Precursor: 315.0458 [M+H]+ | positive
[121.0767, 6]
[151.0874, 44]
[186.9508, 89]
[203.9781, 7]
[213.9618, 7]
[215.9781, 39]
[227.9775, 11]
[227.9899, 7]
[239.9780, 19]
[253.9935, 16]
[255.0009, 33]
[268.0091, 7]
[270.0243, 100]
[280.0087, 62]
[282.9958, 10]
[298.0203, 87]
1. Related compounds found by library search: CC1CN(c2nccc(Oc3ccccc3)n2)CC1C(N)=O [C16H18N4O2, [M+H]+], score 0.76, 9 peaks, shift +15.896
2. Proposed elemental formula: C11H15BrN4O2
3. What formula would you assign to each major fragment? 298.0203 C11H13BrN3O2+, 280.0087 C11H11BrN3O+, 270.0243 C10H13BrN3O+, 253.9935 C9H9BrN3O+, 239.9780 C8H7BrN3O+, 227.9775 C7H7BrN3O+, 215.9781 C6H7BrN3O+, 186.9508 C5H4BrN2O+
4. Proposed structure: COc1nc(N2CC(C)C(C(N)=O)C2)ncc1Br
5. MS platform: Bruker timsTOF Pro 2
6. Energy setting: 40 eV
7. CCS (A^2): 161.6
